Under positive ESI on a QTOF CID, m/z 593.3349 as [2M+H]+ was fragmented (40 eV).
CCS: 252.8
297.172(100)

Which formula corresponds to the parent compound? C17H20N4O.
